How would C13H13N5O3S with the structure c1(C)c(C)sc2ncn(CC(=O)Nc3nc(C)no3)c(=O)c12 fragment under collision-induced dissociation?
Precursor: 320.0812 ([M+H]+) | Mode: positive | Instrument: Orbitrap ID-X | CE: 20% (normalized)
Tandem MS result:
221.0380 (999, C10H9N2O2S+), 211.0537 (65), 193.0431 (53, C9H9N2OS+), 100.0504 (42, C3H6N3O+), 320.0813 (41, C13H14N5O3S+), 140.0454 (22, C5H6N3O2+)
